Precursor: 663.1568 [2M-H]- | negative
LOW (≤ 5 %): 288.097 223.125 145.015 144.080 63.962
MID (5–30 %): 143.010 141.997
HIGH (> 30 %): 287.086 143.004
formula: C16H16N2O4S
smiles: Cn1cc(S(=O)(=O)N2CC3(CC3)c3ccccc32)cc1C(=O)O
instrument: Bruker timsTOF Pro 2
collision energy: 60 eV
ccs: 234.8
